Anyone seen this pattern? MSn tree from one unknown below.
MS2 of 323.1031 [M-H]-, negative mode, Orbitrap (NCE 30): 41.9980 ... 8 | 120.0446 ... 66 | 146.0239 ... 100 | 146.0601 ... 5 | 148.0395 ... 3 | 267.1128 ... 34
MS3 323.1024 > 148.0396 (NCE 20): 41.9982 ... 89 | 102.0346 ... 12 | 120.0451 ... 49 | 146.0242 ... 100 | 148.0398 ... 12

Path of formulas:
C18H15N2O4- -(C10H9NO2)-> C8H6NO2-
Assigned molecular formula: C18H16N2O4
Name: 2,2'-ethane-1,2-diylbis(3-hydroxy-2,3-dihydro-1H-isoindol-1-one)
Translate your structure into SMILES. O=C1c2ccccc2C(O)N1CCN1C(=O)c2ccccc2C1O
